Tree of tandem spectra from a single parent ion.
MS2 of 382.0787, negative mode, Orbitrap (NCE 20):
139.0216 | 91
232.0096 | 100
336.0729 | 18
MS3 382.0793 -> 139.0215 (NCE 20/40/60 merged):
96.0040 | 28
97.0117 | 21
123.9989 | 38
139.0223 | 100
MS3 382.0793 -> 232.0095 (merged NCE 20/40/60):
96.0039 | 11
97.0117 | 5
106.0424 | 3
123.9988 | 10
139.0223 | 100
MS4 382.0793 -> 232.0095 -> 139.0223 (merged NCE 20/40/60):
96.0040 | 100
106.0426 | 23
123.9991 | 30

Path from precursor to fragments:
C17H20NO5S2- -(C10H13NO4S)-> C7H7OS-
C17H20NO5S2- -(C9H10O2)-> C8H10NO3S2- -(CH3NO2S)-> C7H7OS-
{"adduct": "[M+HCOO]-", "formula": "C16H19NO3S2", "smiles": "CC(=O)c1ccc(CCNS(=O)(=O)CCc2ccccc2)s1"}
